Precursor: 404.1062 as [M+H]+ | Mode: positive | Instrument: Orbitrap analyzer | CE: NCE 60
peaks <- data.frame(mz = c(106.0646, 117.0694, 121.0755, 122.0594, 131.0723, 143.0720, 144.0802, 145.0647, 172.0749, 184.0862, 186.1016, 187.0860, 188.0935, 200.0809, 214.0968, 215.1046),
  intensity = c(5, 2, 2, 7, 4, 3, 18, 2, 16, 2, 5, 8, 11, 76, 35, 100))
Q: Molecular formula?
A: C19H18FN3O4S
Q: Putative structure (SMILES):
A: O(C)c1ccc(-c2ccc(C)c(NS(=O)(=O)c3ccc(OC)c(F)c3)c2)nn1
